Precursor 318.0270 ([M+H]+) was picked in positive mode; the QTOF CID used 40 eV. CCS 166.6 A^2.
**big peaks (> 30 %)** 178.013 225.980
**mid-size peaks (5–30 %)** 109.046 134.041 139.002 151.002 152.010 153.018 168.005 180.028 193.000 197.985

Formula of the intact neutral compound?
C12H12FNO4S2
Proposed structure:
O=S(=O)(CC(O)CO)c1nc(-c2ccc(F)cc2)cs1
